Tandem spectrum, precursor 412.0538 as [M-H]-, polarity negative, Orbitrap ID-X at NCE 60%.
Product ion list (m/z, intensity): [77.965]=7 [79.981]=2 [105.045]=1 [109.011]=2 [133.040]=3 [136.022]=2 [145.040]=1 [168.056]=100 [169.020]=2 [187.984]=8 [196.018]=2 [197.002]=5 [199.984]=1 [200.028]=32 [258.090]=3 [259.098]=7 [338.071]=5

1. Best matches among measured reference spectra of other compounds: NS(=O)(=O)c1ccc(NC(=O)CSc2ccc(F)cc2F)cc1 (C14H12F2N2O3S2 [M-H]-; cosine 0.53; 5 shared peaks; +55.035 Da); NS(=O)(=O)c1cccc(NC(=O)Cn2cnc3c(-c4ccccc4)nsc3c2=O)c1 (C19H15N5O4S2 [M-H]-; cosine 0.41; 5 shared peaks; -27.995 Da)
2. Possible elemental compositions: C18H15N5O3S2 (-1.3 ppm), C11H21F2NO9S2 (-3.6 ppm), C10H13F6N5O4S (+4.4 ppm), C14H17F2NO9S (+4.5 ppm); 124 CHNOPSFCl formulas within 5 ppm
3. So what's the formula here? C18H15N5O3S2
4. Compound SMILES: NS(=O)(=O)c1ccc(NC(=O)CSc2nnc3ccc4ccccc4n23)cc1
